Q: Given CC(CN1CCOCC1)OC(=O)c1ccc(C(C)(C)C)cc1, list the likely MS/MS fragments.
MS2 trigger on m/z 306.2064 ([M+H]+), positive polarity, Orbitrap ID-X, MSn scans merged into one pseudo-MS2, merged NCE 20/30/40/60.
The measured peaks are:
Faint: [41.0385,42.0338,58.0650,86.0598,91.0541,105.0697,117.0697,118.0776,146.0725,154.0496]
Moderate: [56.0494,84.0806,161.0960,219.1380,306.2068]
Intense: [128.1068]
